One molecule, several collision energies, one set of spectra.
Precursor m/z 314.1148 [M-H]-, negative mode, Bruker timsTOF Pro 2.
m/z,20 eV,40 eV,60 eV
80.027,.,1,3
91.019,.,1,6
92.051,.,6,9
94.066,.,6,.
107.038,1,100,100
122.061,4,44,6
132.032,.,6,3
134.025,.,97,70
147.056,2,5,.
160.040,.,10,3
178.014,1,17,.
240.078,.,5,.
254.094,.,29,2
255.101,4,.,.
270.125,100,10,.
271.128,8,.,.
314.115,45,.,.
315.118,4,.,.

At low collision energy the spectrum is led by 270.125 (C15H16N3O2-); at high energy, 107.038 (C6H5NO-) takes over.
{"formula": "C16H17N3O4", "smiles": "COc1cc(NC(=O)C2CC2c2cnn(C)c2)ccc1C(=O)O", "name": "2-methoxy-4-[2-(1-methyl-1H-pyrazol-4-yl)cyclopropaneamido]benzoic acid"}
